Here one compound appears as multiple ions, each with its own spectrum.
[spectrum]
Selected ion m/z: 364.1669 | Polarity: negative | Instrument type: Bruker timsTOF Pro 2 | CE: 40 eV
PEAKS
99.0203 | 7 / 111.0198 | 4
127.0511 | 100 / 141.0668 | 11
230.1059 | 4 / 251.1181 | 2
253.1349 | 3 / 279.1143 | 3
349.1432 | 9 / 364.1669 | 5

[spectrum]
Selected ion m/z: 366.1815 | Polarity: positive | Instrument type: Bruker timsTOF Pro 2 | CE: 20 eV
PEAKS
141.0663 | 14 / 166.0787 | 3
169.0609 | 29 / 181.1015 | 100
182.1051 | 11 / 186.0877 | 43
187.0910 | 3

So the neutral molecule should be 365.1742 from 364.1669 as [M-H]-; 365.1742 from 366.1815 as [M+H]+.
Formula: C21H23N3O3
Fragments: from the [M+H]+ precursor, 186.0877 C7H12N3O3+; 181.1015 C14H13+; 169.0609 C7H9N2O3+; 141.0663 C6H9N2O2+
Smiles: CC1(C)NC(=O)N(CC(=O)NC(Cc2ccccc2)c2ccccc2)C1=O
